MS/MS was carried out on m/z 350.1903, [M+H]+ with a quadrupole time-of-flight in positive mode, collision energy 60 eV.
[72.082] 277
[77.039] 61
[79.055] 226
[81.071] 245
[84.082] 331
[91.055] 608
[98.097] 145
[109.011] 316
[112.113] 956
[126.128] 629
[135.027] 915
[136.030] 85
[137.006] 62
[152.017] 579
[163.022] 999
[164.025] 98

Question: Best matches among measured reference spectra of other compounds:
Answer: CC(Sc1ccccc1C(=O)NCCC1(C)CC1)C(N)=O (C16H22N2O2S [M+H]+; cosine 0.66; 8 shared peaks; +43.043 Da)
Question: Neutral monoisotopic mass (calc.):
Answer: 349.1824
Question: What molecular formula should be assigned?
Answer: C18H27N3O2S
Question: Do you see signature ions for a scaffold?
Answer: 84.082 = tetrahydropyridinium (piperidine type)
Question: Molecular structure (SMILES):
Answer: CCN1CCCCC1CNC(=O)c1ccccc1SC(C)C(N)=O
